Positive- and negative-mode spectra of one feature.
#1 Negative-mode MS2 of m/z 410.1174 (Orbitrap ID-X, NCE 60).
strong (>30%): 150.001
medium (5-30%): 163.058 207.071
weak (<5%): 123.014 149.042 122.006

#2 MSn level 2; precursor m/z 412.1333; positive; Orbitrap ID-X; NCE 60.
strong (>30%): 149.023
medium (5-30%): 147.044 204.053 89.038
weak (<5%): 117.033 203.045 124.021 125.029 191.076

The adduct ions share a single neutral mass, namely 411.1247 from 410.1174 as [M-H]-; 411.1260 from 412.1333 as [M+H]+.
1. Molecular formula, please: C21H21N3O4S
2. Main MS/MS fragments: from the [M+H]+ precursor, 204.053 C10H8N2O3+; 117.033 C8H5O+; 89.038 C7H5+
3. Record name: N-[4-({[5-(2H-1,3-BENZODIOXOL-5-YL)-1,3,4-OXADIAZOL-2-YL]METHYL}SULFANYL)PHENYL]PENTANAMIDE
4. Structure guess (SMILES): CCCCC(=O)Nc1ccc(SCc2nnc(-c3ccc4c(c3)OCO4)o2)cc1
